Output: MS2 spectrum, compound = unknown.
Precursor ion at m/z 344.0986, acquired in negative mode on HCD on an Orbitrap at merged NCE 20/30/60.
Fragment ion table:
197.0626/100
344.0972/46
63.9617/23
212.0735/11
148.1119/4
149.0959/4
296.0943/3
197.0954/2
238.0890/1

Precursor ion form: [M-H]-. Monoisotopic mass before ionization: 345.1069. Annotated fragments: 212.0735 C10H14NO2S-, 197.0626 C10H13O2S-, 63.9617 O2S-. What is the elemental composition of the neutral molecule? C15H23NO4S2. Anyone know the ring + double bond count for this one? 5. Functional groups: carboxylic acid, sulfonamide, thioether, benzene ring. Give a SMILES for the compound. CSCCC(NS(=O)(=O)c1ccc(C(C)(C)C)cc1)C(=O)O.
